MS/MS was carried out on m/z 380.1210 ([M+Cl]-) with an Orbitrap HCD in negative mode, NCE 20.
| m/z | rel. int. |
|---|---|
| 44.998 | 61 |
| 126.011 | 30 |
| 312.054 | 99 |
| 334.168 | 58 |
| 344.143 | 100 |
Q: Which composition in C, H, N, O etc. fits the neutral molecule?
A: C18H23N3O2S
Q: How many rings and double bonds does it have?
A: 9
